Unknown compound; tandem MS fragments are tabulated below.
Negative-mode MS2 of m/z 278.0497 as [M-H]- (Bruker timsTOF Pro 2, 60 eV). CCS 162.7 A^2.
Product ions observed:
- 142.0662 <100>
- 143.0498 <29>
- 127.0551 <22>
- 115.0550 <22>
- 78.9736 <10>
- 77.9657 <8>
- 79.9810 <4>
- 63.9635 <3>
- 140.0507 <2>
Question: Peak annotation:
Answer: 127.0551 C10H7-; 79.9810 H2NO2S-; 78.9736 HNO2S-; 77.9657 NO2S-
Question: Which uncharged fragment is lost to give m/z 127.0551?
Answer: C3H5NO4S
Question: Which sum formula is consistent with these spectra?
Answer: C13H13NO4S
Question: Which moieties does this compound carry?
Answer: carboxylic acid, sulfonamide, benzene ring
Question: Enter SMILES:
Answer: CC(NS(=O)(=O)c1ccc2ccccc2c1)C(=O)O
Question: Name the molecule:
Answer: (2R)-2-(naphthalene-2-sulfonamido)propanoic acid
